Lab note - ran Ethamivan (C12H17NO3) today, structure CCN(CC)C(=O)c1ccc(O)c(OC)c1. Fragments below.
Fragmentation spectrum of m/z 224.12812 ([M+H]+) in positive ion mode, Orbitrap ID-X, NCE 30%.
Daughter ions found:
72.04406   10 = C3H6NO+; 74.09609   7 = C4H12N+; 100.07536   15 = C5H10NO+; 151.03868   100 = C8H7O3+; 224.12825   10 = C12H18NO3+
